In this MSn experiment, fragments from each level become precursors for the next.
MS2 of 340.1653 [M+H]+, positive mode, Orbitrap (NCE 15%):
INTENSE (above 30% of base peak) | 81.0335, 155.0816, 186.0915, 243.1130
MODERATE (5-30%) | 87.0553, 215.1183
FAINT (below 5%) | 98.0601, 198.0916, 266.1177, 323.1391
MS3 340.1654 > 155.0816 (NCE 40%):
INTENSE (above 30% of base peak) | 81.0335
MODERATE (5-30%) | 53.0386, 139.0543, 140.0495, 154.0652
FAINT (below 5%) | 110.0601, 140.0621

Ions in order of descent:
C19H22N3O3+ -(C12H11NO)-> C7H11N2O2+
Formula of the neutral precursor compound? C19H21N3O3. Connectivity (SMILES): O=C(CCCc1c[nH]c2ccccc12)NCC(=O)NCc1ccco1.
